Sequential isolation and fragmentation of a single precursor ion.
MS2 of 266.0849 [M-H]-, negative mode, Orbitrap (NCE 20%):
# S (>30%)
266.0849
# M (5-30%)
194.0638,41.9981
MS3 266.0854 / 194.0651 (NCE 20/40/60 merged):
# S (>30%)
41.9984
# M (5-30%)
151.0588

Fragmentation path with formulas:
C13H16NO3S-, minus C3H4O2 gives C10H12NOS-
Formula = C13H17NO3S
Smiles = c1c(C(=O)NCCC(=O)O)sc2c1CCCCC2
